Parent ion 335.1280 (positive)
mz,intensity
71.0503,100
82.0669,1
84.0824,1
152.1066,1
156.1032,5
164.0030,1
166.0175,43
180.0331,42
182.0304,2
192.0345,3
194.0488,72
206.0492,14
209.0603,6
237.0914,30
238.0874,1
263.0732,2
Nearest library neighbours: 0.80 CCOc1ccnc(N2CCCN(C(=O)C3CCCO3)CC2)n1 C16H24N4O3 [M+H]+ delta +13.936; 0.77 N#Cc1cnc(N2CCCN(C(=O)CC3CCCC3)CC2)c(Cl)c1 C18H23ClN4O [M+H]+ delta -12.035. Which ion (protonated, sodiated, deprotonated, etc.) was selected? [M+H]+. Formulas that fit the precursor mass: C16H19ClN4O2 (+3.2 ppm), C9H21F3N6S2 (-4.2 ppm), C9H13F3N10O (-5.6 ppm); 76 CHNOPSFCl formulas within 10 ppm. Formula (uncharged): C16H19ClN4O2. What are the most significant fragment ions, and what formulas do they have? 194.0488 C9H9ClN3+, 166.0175 C7H5ClN3+, 71.0503 C4H7O+. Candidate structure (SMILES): C(=O)(C1CCCO1)N1CCCN(c2ncc(C#N)cc2Cl)CC1. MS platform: Bruker timsTOF Pro 2. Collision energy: 40 eV.
